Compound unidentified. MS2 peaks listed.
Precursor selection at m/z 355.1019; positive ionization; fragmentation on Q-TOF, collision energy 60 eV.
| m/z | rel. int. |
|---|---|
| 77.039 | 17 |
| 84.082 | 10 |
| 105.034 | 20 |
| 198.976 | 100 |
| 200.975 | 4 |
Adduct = [M+H]+
Formula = C16H23BrN2O2
Smiles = c1c(CCC(=O)N2CCCC2CNC)ccc(OC)c1Br
